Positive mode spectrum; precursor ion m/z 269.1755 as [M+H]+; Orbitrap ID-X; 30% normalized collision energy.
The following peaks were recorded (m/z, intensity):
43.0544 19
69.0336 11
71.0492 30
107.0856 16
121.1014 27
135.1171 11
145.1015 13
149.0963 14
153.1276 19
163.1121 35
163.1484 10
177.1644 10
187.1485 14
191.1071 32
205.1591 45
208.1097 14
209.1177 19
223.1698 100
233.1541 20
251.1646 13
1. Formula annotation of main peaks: 233.1541 C15H21O2+, 223.1698 C14H23O2+, 209.1177 C12H17O3+, 205.1591 C14H21O+, 191.1071 C12H15O2+, 163.1121 C11H15O+, 121.1014 C9H13+, 71.0492 C4H7O+
2. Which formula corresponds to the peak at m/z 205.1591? C14H21O+
3. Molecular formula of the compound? C15H24O4
4. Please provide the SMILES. CC(C)C(=O)C1(C(C)CC(=O)O)CCC(C)C(=O)C1
5. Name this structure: Acoric acid
